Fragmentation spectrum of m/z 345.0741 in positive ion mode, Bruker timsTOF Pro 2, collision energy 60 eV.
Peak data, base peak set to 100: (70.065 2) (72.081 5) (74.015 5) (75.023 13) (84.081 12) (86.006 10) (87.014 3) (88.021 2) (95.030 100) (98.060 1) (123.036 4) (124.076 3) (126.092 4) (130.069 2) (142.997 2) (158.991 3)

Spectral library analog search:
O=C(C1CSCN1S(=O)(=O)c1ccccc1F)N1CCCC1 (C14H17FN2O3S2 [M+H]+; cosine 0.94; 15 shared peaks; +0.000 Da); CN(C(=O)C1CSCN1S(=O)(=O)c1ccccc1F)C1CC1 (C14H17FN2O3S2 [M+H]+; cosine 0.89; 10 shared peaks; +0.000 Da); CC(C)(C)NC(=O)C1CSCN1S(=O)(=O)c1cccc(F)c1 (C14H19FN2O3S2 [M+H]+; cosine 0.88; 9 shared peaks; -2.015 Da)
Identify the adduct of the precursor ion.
[M+H]+
From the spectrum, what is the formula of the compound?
C14H17FN2O3S2
Assign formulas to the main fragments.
126.092 C7H12NO+, 95.030 C6H4F+, 86.006 C3H4NS+, 84.081 C5H10N+, 75.023 C6H3+, 74.015 C6H2+, 72.081 C4H10N+
Output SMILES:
O=C(C1CSCN1S(=O)(=O)c1ccc(F)cc1)N1CCCC1
Any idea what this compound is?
3-(4-fluorobenzenesulfonyl)-4-(pyrrolidine-1-carbonyl)-1,3-thiazolidine
